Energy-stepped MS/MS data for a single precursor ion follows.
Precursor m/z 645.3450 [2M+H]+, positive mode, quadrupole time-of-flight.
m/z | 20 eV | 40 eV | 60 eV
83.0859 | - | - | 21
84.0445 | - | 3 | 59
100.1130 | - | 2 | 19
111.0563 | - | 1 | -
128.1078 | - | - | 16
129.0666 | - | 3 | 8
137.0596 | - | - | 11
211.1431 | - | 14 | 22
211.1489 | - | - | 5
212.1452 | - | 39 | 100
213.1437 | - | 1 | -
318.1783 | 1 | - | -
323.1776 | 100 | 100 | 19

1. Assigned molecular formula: C17H23FN2O3
2. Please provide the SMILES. CC(C)(C)C(COc1ccccc1F)NC(=O)C1CCC(=O)N1
